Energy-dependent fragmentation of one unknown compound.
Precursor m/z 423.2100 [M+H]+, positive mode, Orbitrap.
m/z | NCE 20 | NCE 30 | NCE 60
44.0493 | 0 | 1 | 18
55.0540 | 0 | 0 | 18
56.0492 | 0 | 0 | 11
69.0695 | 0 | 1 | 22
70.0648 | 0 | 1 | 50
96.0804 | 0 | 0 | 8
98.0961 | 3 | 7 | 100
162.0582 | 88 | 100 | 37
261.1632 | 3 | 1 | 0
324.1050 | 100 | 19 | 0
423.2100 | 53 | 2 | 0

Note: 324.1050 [C11H22N3O4S2+] is the top peak at low CE, replaced by 98.0961 [C6H12N+] once the energy is high.
{"fragments": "324.1050 C11H22N3O4S2+, 162.0582 C6H12NO2S+, 98.0961 C6H12N+, 70.0648 C4H8N+, 69.0695 C5H9+, 56.0492 C3H6N+, 55.0540 C4H7+, 44.0493 C2H6N+", "formula": "C17H34N4O4S2", "smiles": "O=S(=O)(N1CCCCCC1)N1CCCN(S(=O)(=O)N2CCCCCC2)CC1", "name": "1,4-bis(1-azepanylsulfonyl)-1,4-diazepane"}
